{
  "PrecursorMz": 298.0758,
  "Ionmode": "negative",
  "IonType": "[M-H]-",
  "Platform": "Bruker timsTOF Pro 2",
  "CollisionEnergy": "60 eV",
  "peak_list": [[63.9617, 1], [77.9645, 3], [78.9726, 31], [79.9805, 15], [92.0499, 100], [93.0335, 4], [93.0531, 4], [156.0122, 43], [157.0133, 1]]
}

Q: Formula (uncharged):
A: C13H17NO5S
Q: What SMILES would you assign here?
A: O=C(O)C1(CNS(=O)(=O)c2ccccc2)CCOCC1
Q: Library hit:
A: 4-(benzenesulfonamidomethyl)oxane-4-carboxylic acid
